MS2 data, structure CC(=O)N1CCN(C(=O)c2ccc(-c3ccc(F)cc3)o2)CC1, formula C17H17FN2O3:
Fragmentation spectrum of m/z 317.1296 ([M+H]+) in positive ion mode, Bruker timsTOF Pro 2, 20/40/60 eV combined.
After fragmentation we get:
```
113.072 = 17 "C5H9N2O+"
133.046 = 100 "C9H6F+"
155.082 = 8
189.035 = 79 "C11H6FO2+"
275.119 = 11 "C15H16FN2O2+"
317.129 = 6 "C17H18FN2O3+"
```
CCS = 176.5
